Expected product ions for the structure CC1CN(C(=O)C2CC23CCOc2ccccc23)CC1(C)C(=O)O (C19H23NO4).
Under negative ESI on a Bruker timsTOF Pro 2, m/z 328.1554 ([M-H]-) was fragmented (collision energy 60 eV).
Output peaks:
106.0429   9
115.0550   6
117.0345   11
128.0631   10
129.0707   7
130.0428   58
131.0502   12
141.0709   11
143.0512   32
156.0581   11
157.0658   61
159.0817   100
Ion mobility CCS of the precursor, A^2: 180.5
